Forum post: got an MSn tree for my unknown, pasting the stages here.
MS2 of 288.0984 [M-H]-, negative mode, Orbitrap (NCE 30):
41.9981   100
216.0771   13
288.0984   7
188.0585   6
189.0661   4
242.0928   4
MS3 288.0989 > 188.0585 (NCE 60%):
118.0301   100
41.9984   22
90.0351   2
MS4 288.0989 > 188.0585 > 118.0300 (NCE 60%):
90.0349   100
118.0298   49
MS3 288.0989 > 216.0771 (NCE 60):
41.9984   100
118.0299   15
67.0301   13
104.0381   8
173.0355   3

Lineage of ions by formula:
C14H14N3O4- -(C4H6NO2)-> C10H8N2O2-
C14H14N3O4- -(C3H4O2)-> C11H10N3O2-
1. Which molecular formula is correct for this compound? C14H15N3O4
2. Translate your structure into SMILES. COc1cccc(-c2noc(N3CCCC3C(=O)O)n2)c1
